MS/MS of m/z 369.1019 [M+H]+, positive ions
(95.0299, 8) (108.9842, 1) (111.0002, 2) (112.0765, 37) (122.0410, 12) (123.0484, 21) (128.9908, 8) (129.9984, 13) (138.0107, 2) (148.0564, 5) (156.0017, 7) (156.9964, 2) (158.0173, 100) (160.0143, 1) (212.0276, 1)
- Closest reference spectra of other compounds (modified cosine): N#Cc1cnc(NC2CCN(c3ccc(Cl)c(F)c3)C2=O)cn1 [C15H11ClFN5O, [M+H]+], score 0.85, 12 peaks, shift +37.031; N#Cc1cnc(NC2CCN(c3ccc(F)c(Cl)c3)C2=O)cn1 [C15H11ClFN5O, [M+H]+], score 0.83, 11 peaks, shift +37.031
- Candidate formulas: C10H24Cl2FN4O3P (-0.2 ppm), C18H13F5N2O (-0.5 ppm), C17H18ClFN2O4 (+1.9 ppm), C11H10F6N8 (+3.7 ppm); 141 CHNOPSFCl formulas within 10 ppm
- Based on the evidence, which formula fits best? C17H18ClFN2O4
- Functional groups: carboxylic acid; amide; lactam; benzene ring; aryl fluoride; aryl chloride
- Annotated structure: O=C(O)CC1CC(NC(=O)C2CC(=O)N(c3ccc(Cl)c(F)c3)C2)C1
- What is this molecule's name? 2-{3-[1-(4-chloro-3-fluorophenyl)-5-oxopyrrolidine-3-amido]cyclobutyl}acetic acid
- Instrument: Bruker timsTOF Pro 2
- Which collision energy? 60 eV
- CCS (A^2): 189.1
